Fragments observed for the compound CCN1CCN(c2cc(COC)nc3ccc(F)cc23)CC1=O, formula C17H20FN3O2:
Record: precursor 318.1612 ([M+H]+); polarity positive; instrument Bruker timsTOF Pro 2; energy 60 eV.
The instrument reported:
Big peaks (above 30% of base peak)	134.0406,133.0453,158.0403 [C10H5FN+],140.0498 [C10H6N+],160.0560 [C10H7FN+]
Mid-size peaks (5-30%)	201.0820 [C12H10FN2+],186.0621,107.0295,187.0671 [C11H8FN2+],200.0724,199.0674 [C12H8FN2+],159.0478 [C10H6FN+],185.0622,99.0923 [C5H11N2+],214.0802 [C12H9FN3+],174.0699
Ion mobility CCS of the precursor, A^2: 176.0
